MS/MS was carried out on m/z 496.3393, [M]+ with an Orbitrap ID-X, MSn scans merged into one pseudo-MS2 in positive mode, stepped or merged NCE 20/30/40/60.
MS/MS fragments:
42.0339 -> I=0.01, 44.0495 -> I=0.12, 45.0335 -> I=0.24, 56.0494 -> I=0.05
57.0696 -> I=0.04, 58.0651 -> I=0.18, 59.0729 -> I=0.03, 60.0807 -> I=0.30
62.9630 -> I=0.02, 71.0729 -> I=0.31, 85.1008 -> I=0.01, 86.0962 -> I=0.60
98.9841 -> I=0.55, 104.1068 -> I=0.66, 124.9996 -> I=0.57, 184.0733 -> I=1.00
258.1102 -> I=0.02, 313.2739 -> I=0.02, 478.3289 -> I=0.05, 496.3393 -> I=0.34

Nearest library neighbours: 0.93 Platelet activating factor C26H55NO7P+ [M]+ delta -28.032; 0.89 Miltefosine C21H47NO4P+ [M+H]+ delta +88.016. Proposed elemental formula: C24H51NO7P+. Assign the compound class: Glycerophosphocholines. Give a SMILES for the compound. CCCCCCCCCCCCCCCC(=O)OCC(O)COP(=O)(O)OCC[N+](C)(C)C.
